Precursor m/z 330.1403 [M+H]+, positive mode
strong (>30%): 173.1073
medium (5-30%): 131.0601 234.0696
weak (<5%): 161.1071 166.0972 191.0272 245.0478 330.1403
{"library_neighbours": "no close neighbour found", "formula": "C18H17F2N3O", "precursor_ion": "C18H18F2N3O+", "name": "3,4-DIFLUORO-N-{[1-(PROPAN-2-YL)-1H-INDAZOL-3-YL]METHYL}BENZAMIDE", "smiles": "CC(C)n1nc(CNC(=O)c2ccc(F)c(F)c2)c2ccccc21", "instrument": "Orbitrap ID-X", "collision_energy": "NCE 20%"}
